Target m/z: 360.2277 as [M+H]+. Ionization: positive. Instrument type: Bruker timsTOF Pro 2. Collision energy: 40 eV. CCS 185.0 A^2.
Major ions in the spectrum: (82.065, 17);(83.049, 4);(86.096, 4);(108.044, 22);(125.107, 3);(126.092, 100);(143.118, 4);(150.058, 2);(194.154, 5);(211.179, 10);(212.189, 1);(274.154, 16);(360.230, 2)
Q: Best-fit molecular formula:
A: C20H29N3O3
Q: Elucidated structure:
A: O=C(CC1CCN(C(=O)CCc2ccc(=O)[nH]c2)CC1)NC1CCCC1
